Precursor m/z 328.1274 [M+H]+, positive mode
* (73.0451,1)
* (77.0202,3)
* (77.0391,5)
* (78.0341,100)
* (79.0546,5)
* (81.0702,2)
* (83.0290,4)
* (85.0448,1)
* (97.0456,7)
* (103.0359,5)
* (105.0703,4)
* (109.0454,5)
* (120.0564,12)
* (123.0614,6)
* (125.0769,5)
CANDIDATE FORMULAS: C10H22FN5O2S2 (+0.7 ppm), C15H16F3N3O2 (+2.0 ppm), C14H21ClF3NO2 (-3.6 ppm), C13H21N5OS2 (+4.2 ppm), C21H14FN3 (+9.0 ppm); 51 CHNOPSFCl formulas within 10 ppm
FORMULA: C15H16F3N3O2
FRAGMENTS: 103.0359 C5H5F2+, 83.0290 C5H4F+, 79.0546 C6H7+, 78.0341 C5H4N+
GROUPS: pyridine; trifluoromethyl
SMILES: O=c1onc(-c2ccccn2)n1CC1CCC(C(F)(F)F)CC1
INSTRUMENT: Bruker timsTOF Pro 2
COLLISION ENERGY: 60 eV
CCS: 171.4
